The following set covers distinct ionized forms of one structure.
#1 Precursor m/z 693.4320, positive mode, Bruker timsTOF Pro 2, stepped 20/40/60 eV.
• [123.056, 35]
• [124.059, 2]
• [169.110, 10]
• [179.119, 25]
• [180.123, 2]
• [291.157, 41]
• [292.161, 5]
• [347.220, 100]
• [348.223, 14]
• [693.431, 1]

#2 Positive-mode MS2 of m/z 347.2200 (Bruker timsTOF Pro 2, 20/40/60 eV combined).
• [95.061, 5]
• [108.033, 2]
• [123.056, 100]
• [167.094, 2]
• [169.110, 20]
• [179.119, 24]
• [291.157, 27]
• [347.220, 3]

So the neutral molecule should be 346.2124 from 693.4320 as [2M+H]+; 346.2127 from 347.2200 as [M+H]+.
Neutral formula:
C17H26N6O2
Which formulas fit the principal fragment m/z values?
from the [2M+H]+ precursor, 347.220 C17H27N6O2+, 291.157 C13H19N6O2+, 179.119 C10H15N2O+, 169.110 C7H13N4O+, 123.056 C6H7N2O+
Canonical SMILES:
CCc1c(C(=O)N2CCC(c3nc(=O)[nH][nH]3)CC2)cnn1C(C)(C)C
